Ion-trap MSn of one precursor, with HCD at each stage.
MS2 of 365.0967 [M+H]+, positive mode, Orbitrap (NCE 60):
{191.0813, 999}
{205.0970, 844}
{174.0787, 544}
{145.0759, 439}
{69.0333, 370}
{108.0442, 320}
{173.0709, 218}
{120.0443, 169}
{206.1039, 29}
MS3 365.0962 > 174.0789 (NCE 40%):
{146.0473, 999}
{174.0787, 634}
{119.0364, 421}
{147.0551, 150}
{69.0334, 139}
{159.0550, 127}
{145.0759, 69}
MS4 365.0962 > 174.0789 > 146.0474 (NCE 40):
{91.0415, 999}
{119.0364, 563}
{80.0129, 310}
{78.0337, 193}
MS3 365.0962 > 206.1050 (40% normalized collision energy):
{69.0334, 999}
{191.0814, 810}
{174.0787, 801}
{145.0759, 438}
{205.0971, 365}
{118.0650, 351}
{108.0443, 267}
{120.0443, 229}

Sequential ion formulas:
C17H18FN2O4S+ -(C7H8FO3S)-> C10H10N2O+ -(C2H4)-> C8H6N2O+
C17H18FN2O4S+ -(C6H4FO2S)-> C11H14N2O2+
Assigned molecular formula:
C17H17FN2O4S
Annotated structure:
COc1ccc(NS(=O)(=O)c2ccccc2F)cc1N1CCCC1=O
